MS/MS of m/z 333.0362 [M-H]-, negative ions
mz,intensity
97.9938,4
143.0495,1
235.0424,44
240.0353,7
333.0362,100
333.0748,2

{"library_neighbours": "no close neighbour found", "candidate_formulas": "C8H17ClFN4O3PS (+1.0 ppm), C9H11ClN6O6 (+1.8 ppm), C7H13ClF2N6O3S (+2.5 ppm), C15H14N2O3S2 (-3.3 ppm); 55 CHNOPSFCl formulas within 5 ppm", "formula": "C15H14N2O3S2", "precursor_ion": "C15H13N2O3S2-", "fragments": "235.0424 C12H11O3S-; 97.9938 C3H2N2S-", "smiles": "CCOc1ccc(S(=O)(=O)Nc2nccs2)c2ccccc12", "instrument": "Orbitrap ID-X", "collision_energy": "NCE 20%"}
